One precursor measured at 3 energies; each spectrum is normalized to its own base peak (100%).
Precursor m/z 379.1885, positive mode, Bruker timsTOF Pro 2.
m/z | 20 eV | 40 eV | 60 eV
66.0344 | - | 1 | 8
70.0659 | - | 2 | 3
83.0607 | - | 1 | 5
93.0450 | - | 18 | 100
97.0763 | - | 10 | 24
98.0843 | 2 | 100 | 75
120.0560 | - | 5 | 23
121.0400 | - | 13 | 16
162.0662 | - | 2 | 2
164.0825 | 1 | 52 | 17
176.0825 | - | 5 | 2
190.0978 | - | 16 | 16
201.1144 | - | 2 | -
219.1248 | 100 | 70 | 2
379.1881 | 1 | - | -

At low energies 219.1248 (C11H15N4O+) dominates the spectrum; 93.0450 (C5H5N2+) does so at high energies.
Q: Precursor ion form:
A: [M+H]+
Q: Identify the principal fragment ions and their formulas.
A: 219.1248 C11H15N4O+; 190.0978 C10H12N3O+; 164.0825 C8H10N3O+; 121.0400 C6H5N2O+; 120.0560 C6H6N3+; 98.0843 C5H10N2+; 97.0763 C5H9N2+; 93.0450 C5H5N2+
Q: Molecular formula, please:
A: C20H22N6O2
Q: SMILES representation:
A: Cc1ccc(-c2noc(CN3CCN(C(=O)c4cnc(C)cn4)CC3)n2)cc1
